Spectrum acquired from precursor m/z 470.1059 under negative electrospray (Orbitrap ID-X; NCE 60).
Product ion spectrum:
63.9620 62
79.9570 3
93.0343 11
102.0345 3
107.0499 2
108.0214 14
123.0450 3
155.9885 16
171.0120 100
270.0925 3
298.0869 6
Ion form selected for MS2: [M-H]-. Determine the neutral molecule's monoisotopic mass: 471.1140. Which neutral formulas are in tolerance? C15H27ClF4N3O3PS (-0.8 ppm), C27H21NO5S (-1.8 ppm), C27H18FNO6 (+2.9 ppm), C26H19FN3O3P (-3.5 ppm); 170 CHNOPSFCl formulas within 5 ppm. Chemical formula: C27H21NO5S. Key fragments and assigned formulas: 298.0869 C20H12NO2-; 171.0120 C7H7O3S-; 155.9885 C6H4O3S-; 93.0343 C6H5O-; 63.9620 O2S-. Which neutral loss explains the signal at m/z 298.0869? C7H8O3S. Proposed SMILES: COc1ccc(S(=O)(=O)Nc2cc(-c3c(O)ccc4ccccc34)c(O)c3ccccc23)cc1.
